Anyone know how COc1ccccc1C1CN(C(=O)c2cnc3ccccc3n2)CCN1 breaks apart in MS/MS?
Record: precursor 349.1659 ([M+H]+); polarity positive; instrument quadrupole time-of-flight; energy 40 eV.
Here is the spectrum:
mass = 91.055; rel = 2; label = C7H7+
mass = 102.034; rel = 3; label = C7H4N+
mass = 118.066; rel = 3; label = C8H8N+
mass = 121.065; rel = 4; label = C8H9O+
mass = 129.045; rel = 100; label = C8H5N2+
mass = 135.078; rel = 4
mass = 144.057; rel = 3; label = C8H6N3+
mass = 147.057; rel = 3
mass = 150.092; rel = 7; label = C9H12NO+
mass = 156.056; rel = 74; label = C9H6N3+
mass = 157.048; rel = 13
mass = 200.083; rel = 96; label = C11H10N3O+
CCS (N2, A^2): 188.0
